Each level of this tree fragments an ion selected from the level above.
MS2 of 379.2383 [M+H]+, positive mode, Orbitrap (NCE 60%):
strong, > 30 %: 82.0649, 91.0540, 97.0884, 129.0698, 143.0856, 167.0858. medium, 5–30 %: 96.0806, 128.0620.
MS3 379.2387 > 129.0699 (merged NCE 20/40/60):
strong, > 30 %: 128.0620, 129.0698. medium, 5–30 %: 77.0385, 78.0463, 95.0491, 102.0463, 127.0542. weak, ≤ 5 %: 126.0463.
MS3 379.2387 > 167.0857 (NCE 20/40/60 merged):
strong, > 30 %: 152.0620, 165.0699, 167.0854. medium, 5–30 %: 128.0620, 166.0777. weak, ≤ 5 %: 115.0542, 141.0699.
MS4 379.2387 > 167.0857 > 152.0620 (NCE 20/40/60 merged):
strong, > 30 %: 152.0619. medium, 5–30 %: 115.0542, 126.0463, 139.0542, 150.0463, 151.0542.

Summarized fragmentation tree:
C24H31N2O2+ -(C11H20N2O2)-> C13H11+ -(CH3)-> C12H8+
Formula: C24H30N2O2
Class: Benzenoids > Benzene and substituted derivatives > Diphenylmethanes
Smiles: CCN1CC(CCN2CCOCC2)C(c2ccccc2)(c2ccccc2)C1=O
Name: doxapram
